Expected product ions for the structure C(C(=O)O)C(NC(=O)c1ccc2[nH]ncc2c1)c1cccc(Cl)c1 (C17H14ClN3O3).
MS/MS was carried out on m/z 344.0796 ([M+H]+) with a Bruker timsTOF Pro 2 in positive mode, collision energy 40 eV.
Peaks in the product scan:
77.0395 2
90.0342 4
113.0160 6
117.0454 18
119.0610 13
140.0271 4
141.0109 13
145.0408 100
162.0670 4
166.0064 6
284.0595 7
344.0808 2
CCS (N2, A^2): 193.9
